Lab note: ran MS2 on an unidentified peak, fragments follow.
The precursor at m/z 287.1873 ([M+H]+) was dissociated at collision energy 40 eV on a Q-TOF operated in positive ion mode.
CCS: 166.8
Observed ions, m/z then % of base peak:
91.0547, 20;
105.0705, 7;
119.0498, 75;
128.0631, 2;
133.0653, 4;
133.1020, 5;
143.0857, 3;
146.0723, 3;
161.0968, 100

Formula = C16H22N4O
Smiles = CN(Cc1cccc2c1OC(C)(C)C2)Cc1ncnn1C
Name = [(2,2-dimethyl-2,3-dihydro-1-benzofuran-7-yl)methyl](methyl)[(1-methyl-1H-1,2,4-triazol-5-yl)methyl]amine
